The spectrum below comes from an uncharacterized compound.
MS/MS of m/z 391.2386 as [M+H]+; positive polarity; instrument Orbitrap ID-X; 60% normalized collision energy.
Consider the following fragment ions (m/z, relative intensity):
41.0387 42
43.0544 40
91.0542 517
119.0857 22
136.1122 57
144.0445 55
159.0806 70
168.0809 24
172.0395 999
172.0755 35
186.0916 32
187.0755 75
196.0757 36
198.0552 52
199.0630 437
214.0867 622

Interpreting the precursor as [M+H]+ gives M = 391.2386 - 1.0073, i.e. 390.2313 Da.
Candidates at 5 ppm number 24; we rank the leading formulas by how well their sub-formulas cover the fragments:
C25H30N2O2 +1.5 ppm, 100%
C22H31FN2O3 -1.4 ppm, 97%
C17H32ClFN6O +0.8 ppm, 92%
C16H32FN6O2P +1.2 ppm, 56%
C18H30N8S -0.2 ppm, 43%
The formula C25H30N2O2 best accounts for the observed fragments, at +1.5 ppm and RDBE 12.
Fragment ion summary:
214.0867 C13H12NO2+, loss of C12H19N
196.0757 C13H10NO+, loss of C12H21NO
159.0806 C11H11O+, loss of C14H20N2O
136.1122 C9H14N+, loss of C16H17NO2
91.0542 C7H7+, loss of C18H24N2O2; benzyl/tropylium
43.0544 C3H7+, loss of C22H24N2O2
41.0387 C3H5+, loss of C22H26N2O2
Annotated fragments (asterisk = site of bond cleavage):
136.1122 *NCCCc1ccccc1
91.0542 *Cc1ccccc1
Class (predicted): Cinnamic acids and derivatives / Hydroxycinnamic acids and derivatives
Assigned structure N#CC(=Cc1cc(C(C)C)c(O)c(C(C)C)c1)C(=O)NCCCc1ccccc1; molecular formula C25H30N2O2.
